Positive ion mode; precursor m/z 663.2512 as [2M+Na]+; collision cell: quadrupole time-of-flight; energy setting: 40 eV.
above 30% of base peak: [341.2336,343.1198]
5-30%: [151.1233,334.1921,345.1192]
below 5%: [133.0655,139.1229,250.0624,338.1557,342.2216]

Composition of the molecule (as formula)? C15H20N4O2S. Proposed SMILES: O=C(NCC1CC1)C1CSCN1C(=O)c1cc(C2CC2)[nH]n1. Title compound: 3-(5-cyclopropyl-1H-pyrazole-3-carbonyl)-N-(cyclopropylmethyl)-1,3-thiazolidine-4-carboxamide.
